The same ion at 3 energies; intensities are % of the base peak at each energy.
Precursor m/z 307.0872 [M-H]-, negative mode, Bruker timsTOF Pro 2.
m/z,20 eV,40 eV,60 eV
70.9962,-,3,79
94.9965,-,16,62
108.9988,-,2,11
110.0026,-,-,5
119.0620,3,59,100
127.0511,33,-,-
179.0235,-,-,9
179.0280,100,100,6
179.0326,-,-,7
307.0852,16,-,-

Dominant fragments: 179.0280 C8H7N2OS-; 127.0511 C5H7N2O2-. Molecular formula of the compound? C13H16N4O3S. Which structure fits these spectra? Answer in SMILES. CC(=O)NCCNC(=O)c1sc2ncn(C)c(=O)c2c1C.
